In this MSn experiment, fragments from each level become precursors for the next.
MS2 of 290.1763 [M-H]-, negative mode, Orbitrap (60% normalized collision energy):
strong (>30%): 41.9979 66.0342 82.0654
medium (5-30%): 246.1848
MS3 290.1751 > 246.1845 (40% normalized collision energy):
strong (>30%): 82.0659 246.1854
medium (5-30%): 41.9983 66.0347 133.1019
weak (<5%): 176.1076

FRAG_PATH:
C17H24NO3- -(CO2)-> C16H24NO-
Formula	C17H25NO3
Smiles	CC(C)CC(NC(=O)c1ccc(C(C)(C)C)cc1)C(=O)O
